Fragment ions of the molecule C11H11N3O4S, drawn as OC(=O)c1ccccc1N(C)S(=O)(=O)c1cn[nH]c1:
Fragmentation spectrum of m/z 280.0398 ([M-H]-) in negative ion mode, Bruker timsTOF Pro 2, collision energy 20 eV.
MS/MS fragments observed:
strong (>30%): 172.088 209.039
medium (5-30%): 129.984 130.992 200.083 236.051 280.041
weak (<5%): 150.056
Ion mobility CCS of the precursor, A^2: 154.9
